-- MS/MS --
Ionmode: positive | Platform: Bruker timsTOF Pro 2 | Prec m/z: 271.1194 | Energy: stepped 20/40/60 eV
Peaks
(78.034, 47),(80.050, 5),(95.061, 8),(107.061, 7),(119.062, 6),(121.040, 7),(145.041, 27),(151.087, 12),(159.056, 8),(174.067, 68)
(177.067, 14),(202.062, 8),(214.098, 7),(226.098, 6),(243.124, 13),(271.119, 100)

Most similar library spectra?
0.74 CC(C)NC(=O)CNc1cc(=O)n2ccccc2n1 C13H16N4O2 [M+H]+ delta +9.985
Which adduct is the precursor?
[M+H]+
Which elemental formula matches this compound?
C14H14N4O2
State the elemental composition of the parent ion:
C14H15N4O2+
Which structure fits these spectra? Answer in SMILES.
O=C1CN(c2cc(=O)n3ccccc3n2)CC2(CC2)N1
